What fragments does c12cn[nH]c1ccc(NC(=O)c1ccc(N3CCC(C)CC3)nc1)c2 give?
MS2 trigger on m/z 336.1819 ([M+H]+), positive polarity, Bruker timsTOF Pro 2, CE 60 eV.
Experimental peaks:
78.0348 46
98.0973 14
105.0455 34
106.0531 34
107.0610 18
121.0404 32
132.0581 48
133.0405 100
175.1238 18
176.1310 12
203.1187 25
209.0732 16
219.0675 24
237.0784 29
266.1046 21
Ion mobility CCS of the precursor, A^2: 191.5
